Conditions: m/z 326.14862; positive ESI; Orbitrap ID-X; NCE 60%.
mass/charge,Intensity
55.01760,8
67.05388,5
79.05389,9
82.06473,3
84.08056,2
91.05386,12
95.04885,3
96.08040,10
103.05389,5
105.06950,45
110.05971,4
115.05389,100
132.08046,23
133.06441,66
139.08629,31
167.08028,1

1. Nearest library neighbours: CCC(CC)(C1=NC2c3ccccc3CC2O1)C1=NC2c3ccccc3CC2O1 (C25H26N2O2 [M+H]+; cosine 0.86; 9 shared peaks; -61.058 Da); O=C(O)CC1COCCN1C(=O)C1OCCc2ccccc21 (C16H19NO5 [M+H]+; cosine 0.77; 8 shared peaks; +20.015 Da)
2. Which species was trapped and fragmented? [M+H-H2O]+
3. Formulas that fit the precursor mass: C10H25N5O6S (-1.9 ppm), C15H25ClF3NO2 (-2.0 ppm), C18H21N3O4 (-3.8 ppm); 25 CHNOPSFCl formulas within 5 ppm
4. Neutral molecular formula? C18H21N3O4
5. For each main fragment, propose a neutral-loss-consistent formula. 133.06441 C9H9O+, 115.05389 C9H7+, 105.06950 C8H9+
6. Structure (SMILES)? c12ccccc1CC(O)C2NC(=O)CN1C(=O)NC2(CCCC2)C1=O
